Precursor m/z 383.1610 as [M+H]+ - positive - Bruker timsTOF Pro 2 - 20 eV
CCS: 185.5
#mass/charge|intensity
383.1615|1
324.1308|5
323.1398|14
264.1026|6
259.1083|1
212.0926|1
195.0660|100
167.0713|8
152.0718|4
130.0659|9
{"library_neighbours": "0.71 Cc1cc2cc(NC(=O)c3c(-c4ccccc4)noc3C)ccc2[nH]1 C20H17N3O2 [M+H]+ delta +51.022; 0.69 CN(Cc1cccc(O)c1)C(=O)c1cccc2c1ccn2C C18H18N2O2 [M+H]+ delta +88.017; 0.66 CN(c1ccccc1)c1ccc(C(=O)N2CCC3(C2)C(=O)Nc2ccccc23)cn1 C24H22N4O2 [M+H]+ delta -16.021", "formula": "C21H22N2O5", "fragments": "323.1398 C19H19N2O3+; 195.0660 C10H11O4+; 167.0713 C9H11O3+; 152.0718 C8H10NO2+; 130.0659 C9H8N+", "rdbe": "12", "groups": "ester; amide; phenol; methoxy; benzene ring; indole", "smiles": "COC(=O)C(NC(=O)CCc1c[nH]c2ccccc12)c1ccc(OC)c(O)c1"}
